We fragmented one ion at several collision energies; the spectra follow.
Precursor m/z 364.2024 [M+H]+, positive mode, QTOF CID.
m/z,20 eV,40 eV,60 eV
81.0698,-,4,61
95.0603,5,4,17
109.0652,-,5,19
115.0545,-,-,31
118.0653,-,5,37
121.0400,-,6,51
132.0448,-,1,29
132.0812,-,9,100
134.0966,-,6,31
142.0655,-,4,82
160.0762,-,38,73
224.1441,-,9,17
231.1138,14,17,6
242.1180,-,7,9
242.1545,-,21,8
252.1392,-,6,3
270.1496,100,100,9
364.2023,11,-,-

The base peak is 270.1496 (C17H20NO2+) when the collision energy is low and 132.0812 (C9H10N+) when it is high.
Label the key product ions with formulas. 270.1496 C17H20NO2+, 242.1545 C16H20NO+, 231.1138 C13H15N2O2+, 224.1441 C16H18N+, 160.0762 C10H10NO+, 142.0655 C10H8N+, 134.0966 C9H12N+, 132.0812 C9H10N+
Determine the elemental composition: C22H25N3O2
Translate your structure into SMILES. CC1Cc2ccccc2N1C(=O)C1CCCCC1C(=O)Nc1ccncc1
